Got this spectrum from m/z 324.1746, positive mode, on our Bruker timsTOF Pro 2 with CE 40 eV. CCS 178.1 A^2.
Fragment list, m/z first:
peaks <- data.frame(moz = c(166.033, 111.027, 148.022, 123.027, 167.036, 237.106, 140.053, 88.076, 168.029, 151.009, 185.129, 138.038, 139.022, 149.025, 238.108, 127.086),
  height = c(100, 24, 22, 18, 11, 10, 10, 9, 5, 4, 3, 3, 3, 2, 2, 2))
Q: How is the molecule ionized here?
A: [M+H]+
Q: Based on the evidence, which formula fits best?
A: C16H25N3O2S
Q: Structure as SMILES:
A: CC(C)(CNC(=O)N1CCc2sccc2C1)N1CCOCC1
